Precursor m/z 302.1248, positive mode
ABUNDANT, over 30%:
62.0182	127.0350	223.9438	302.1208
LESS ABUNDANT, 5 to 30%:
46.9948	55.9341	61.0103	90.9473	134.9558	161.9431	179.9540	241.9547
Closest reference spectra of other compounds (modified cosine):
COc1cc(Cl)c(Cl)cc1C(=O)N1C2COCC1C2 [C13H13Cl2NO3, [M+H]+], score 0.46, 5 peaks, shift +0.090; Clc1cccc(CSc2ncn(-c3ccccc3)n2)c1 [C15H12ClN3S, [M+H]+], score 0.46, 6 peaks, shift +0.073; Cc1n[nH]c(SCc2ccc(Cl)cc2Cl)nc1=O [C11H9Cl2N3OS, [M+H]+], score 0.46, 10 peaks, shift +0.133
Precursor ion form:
[M+H]+
Candidate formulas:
C14H15N5O3 (+0.1 ppm), C12H17F2N5S (+0.8 ppm), C7H21ClN7O2P (-2.5 ppm), C9H18F3N5OS (-3.0 ppm), C8H21Cl2N7O (-3.1 ppm); 16 CHNOPSFCl formulas within 5 ppm
Neutral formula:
C14H15N5O3
In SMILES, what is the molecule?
c12nnnn1C(c1cccc(OC)c1)C(C(=O)OC)=C(C)N2
Compound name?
methyl 7-(3-methoxyphenyl)-5-methyl-4,7-dihydrotetrazolo[1,5-a]pyrimidine-6-carboxylate
Instrument:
Orbitrap ID-X
Which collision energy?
merged NCE 20/45/60
